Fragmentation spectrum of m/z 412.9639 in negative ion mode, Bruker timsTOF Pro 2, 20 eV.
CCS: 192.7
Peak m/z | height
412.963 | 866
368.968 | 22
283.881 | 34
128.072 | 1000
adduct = [M-H]-
formula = C15H15BrN2O3S2
precursor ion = C15H14BrN2O3S2-
fragments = 128.072 C6H10NO2-
smiles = N1(C(=O)Cc2csc(-c3cc(Br)cs3)n2)CCCC(C(=O)O)C1
